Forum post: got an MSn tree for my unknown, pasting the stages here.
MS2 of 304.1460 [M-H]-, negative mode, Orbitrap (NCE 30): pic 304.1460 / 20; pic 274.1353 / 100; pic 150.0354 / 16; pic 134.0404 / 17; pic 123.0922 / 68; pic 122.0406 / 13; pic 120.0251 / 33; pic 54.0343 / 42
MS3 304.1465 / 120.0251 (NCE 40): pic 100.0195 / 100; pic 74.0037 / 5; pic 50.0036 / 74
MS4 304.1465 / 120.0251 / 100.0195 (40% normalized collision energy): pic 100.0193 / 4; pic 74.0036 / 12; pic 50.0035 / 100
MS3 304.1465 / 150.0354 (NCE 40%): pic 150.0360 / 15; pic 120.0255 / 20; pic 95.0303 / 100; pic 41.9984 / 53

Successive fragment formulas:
C16H19FN3O2-, minus C9H16N2O2 gives C7H3FN-, minus FH gives C7H2N-
Neutral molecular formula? C16H20FN3O2. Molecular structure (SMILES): CC(C)c1cc(C(=O)NC(CO)c2ccc(F)cc2)n(C)n1.
